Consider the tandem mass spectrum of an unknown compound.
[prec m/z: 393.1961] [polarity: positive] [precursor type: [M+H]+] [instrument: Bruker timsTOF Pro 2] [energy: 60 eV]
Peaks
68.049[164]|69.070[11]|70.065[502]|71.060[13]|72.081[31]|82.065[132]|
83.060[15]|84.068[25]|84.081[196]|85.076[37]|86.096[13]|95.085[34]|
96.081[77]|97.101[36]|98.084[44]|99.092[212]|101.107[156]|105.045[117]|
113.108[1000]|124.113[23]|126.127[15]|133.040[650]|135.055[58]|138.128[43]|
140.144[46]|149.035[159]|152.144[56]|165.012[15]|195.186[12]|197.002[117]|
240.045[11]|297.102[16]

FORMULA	C19H28N4O3S
SMILES	C1CCCC(CN2CCCN(S(=O)(=O)c3ccc4[nH]c(=O)[nH]c4c3)CC2)C1
